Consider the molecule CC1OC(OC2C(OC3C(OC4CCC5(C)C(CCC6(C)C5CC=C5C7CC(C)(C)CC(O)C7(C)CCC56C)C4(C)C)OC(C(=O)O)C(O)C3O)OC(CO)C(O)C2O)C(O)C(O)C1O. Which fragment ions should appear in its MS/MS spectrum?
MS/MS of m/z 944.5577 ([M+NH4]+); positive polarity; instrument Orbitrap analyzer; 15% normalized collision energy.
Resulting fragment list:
strong (>30%): 425.3780 [C30H49O+] 309.1182 [C12H21O9+] 323.0975 [C12H19O10+]
medium (5-30%): 339.0921 147.0651 [C6H11O4+] 407.3679 [C30H47+] 305.0869 [C12H17O9+] 129.0543 [C6H9O3+] 163.0599 [C6H11O5+] 111.0438 [C6H7O2+] 287.0765 [C12H15O8+] 85.0282 [C4H5O2+] 159.0285 273.0971 [C12H17O7+] 321.0820 165.0757 [C6H13O5+]
